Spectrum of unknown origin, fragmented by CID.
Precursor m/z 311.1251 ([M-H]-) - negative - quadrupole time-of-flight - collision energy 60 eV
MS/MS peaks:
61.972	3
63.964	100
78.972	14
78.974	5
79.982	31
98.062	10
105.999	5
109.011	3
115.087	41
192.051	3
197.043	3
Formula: C12H22F2N2O3S
Smiles: CCNC(=O)C(C)NS(=O)(=O)CC1CCC(F)(F)CC1
